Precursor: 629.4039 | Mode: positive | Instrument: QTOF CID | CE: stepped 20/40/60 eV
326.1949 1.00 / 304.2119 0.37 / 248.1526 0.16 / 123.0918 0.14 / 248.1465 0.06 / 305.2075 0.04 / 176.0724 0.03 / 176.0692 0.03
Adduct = [2M+Na]+
Formula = C16H25N5O
Fragments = 326.1949 C16H25N5NaO+, 248.1526 C12H18N5O+, 123.0918 C7H11N2+
Groups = amide; pyrazole
Smiles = Cc1n[nH]c(C)c1CCNC(=O)c1cc(C)n(C(C)(C)C)n1
Name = 1-tert-butyl-N-[2-(3,5-dimethyl-1H-pyrazol-4-yl)ethyl]-5-methyl-1H-pyrazole-3-carboxamide
